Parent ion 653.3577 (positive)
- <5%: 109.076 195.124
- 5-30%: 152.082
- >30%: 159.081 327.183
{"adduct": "[2M+H]+", "neutral_mass": "326.1743", "formula": "C18H22N4O2", "fragments": "327.183 C18H23N4O2+, 159.081 C11H11O+, 152.082 C7H10N3O+, 109.076 C6H9N2+", "smiles": "Cc1cc(CNC(=O)NC(C)c2oc3ccccc3c2C)n(C)n1", "instrument": "Bruker timsTOF Pro 2", "collision_energy": "40 eV", "ccs": "232.9"}
